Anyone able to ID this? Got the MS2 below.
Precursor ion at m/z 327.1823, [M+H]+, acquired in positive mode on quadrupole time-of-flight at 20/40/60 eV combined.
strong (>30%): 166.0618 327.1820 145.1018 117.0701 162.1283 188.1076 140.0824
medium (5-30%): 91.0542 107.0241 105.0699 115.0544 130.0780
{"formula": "C18H22N4O2", "smiles": "CCC1c2ccccc2CCN1C(=O)Nc1cc(COC)ncn1"}
